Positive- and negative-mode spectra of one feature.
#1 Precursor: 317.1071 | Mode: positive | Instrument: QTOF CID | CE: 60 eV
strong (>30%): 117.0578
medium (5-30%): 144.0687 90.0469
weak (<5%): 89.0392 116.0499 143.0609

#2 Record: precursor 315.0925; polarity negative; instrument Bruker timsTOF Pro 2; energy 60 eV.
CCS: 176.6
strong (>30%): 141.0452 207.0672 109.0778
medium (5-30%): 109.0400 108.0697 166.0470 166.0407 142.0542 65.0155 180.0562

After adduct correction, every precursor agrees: 316.0998 from 317.1071 as [M+H]+, 316.0998 from 315.0925 as [M-H]-.
formula	C15H16N4O2S
fragments	from the [M-H]- precursor, 142.0542 C9H6N2-; 109.0778 C6H9N2-; 108.0697 C6H8N2-; 65.0155 C3HN2-
smiles	CC(C)n1cnc(S(=O)(=O)Nc2ccc3ncccc3c2)c1
